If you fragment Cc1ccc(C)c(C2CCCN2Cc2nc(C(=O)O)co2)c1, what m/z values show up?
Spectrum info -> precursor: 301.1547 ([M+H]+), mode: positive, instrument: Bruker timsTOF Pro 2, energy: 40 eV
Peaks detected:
mz,intensity,formula
91.0549,71,C7H7+
96.0087,143,C4H2NO2+
105.0705,109,C8H9+
115.0549,22,C9H7+
117.0705,85,C9H9+
119.0861,999,C9H11+
128.0625,20,C10H8+
129.0703,117,C10H9+
131.0860,184,C10H11+
142.0781,27,C11H10+
143.0862,48,C11H11+
144.0939,273,C11H12+
156.0937,51,C12H12+
157.1014,53,C12H13+
159.1174,614,C12H15+
171.1173,117,C13H15+
188.1439,132,C13H18N+
CCS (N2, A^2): 173.0
